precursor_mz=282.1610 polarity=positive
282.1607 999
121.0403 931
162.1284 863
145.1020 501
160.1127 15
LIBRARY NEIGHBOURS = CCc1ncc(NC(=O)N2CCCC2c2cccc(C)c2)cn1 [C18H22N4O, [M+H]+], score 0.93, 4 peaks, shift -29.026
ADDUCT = [M+H]+
FORMULA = C17H19N3O
PRECURSOR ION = C17H20N3O+
GROUPS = urea, benzene ring, pyridine, pyrrolidine
SMILES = Cc1cccc(C2CCCN2C(=O)Nc2cccnc2)c1
INSTRUMENT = Bruker timsTOF Pro 2
COLLISION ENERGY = 20 eV
CCS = 170.2
